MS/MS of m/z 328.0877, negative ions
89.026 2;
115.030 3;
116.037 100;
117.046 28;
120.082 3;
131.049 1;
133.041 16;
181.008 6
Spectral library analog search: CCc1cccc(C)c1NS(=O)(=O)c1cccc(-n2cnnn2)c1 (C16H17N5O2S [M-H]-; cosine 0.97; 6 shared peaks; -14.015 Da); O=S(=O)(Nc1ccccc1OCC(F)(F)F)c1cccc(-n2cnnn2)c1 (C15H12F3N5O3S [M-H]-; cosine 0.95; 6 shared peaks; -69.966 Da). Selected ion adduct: [M-H]-. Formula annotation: C15H15N5O2S. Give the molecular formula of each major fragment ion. 120.082 C8H10N-. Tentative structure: Cc1cccc(C)c1NS(=O)(=O)c1cccc(-n2cnnn2)c1. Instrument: Bruker timsTOF Pro 2. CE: 40 eV. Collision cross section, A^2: 169.9.
